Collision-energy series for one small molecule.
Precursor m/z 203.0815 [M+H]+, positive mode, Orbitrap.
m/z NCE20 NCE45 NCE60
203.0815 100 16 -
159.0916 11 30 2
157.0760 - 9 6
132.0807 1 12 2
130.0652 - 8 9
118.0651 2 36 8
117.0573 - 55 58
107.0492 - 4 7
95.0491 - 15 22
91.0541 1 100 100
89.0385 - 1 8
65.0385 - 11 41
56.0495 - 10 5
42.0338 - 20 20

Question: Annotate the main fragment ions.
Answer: 159.0916 C10H11N2+; 95.0491 C6H7O+
Question: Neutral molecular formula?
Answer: C11H10N2O2
Question: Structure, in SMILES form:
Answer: Cc1ccn(-c2ccc(C(=O)O)cc2)n1
